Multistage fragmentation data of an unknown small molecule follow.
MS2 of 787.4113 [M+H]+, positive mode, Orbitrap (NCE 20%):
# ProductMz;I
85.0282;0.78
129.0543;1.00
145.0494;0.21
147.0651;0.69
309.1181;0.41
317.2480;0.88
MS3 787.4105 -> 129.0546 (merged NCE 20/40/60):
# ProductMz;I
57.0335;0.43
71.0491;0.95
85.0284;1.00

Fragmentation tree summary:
C39H63O16+ -(C33H54O13)-> C6H9O3+
Q: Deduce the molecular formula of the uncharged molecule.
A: C39H62O16
Q: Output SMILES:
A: C1(C)OC(OC2C(CO)OC(OC3CCC4(C)C(CCC5C6CC=C(C(C)=O)C6(C)CCC54)C3)C(OC3OC(CO)C(O)C(O)C3O)C2O)C(O)C(O)C1O
